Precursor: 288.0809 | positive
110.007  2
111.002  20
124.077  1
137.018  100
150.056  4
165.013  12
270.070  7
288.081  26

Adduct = [M+H]+
Formula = C14H13N3O2S
Fragments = 270.070 C14H12N3OS+; 165.013 C7H5N2OS+; 150.056 C8H8NO2+; 137.018 C6H5N2S+
Smiles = COc1cccc(NC(=O)Cc2cn3ccsc3n2)c1
Name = 2-{imidazo[2,1-b][1,3]thiazol-6-yl}-N-(3-methoxyphenyl)acetamide
Instrument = Bruker timsTOF Pro 2
Collision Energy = 20/40/60 eV combined
Ccs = 169.4
